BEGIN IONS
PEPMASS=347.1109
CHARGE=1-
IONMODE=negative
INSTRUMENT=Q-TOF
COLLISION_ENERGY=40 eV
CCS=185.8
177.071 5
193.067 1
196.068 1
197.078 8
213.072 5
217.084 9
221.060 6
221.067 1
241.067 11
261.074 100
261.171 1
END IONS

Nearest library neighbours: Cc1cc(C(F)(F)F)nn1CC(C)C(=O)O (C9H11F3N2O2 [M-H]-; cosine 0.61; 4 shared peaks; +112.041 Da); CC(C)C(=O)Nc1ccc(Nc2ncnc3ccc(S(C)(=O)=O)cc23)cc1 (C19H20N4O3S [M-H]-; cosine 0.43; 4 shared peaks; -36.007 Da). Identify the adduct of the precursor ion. [M-H]-. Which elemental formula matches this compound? C19H18F2O4. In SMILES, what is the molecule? CC(C)(Oc1cc2c(cc1-c1cccc(C(F)F)c1)CCO2)C(=O)O.
